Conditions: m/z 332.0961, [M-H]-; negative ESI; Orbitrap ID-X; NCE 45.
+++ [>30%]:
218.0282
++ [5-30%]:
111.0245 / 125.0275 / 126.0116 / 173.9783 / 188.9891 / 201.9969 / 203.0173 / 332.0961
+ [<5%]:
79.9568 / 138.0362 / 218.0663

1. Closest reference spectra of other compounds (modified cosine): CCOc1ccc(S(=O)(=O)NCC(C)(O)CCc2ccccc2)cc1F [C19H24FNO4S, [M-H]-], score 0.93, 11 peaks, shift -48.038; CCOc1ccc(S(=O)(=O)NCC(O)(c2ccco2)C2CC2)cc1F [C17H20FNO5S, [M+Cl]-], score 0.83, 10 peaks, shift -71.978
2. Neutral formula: C14H20FNO5S
3. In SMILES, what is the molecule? CCOc1ccc(S(=O)(=O)NCC2(O)CCOCC2)cc1F
